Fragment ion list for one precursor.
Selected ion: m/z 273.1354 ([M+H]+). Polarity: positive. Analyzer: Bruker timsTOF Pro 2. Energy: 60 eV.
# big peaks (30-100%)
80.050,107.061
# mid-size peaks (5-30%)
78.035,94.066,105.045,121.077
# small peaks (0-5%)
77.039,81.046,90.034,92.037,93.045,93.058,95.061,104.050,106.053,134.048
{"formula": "C14H16N4O2", "smiles": "Cn1cc(C2CC2C(=O)Nc2ncccc2CO)cn1"}
